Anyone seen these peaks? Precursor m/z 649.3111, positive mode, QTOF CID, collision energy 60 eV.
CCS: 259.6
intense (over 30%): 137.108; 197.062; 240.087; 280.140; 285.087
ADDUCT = [2M+H]+
FORMULA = C16H24N2O3S
FRAGMENTS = 197.062 C10H13O2S+
SMILES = CC1CN(S(=O)(=O)c2ccc(C(C)(C)C)cc2)CC1C(N)=O
